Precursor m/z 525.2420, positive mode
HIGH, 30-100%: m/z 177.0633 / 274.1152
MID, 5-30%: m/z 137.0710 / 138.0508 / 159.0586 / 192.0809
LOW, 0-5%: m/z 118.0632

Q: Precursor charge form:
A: [2M+Na]+
Q: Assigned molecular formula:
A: C12H17N3O3
Q: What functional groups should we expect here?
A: carboxylic acid; amide; pyrrolidine; pyrazole
Q: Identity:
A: 1-[3-(4-methyl-1H-pyrazol-1-yl)propanoyl]pyrrolidine-2-carboxylic acid
Q: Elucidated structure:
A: c1nn(CCC(=O)N2CCCC2C(=O)O)cc1C
Q: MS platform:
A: Bruker timsTOF Pro 2
Q: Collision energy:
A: 60 eV
Q: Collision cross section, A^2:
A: 216.5
